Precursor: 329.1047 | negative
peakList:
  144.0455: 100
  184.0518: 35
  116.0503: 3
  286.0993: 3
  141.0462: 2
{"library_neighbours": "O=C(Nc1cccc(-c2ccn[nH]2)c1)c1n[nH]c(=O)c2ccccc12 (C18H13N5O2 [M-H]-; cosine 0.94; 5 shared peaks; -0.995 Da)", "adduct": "[M-H]-", "formula": "C19H14N4O2", "smiles": "O=C(Nc1cccc(-c2ccn[nH]2)c1)c1cc2ccccc2c(=O)[nH]1", "instrument": "Bruker timsTOF Pro 2", "collision_energy": "40 eV", "ccs": "182.0"}
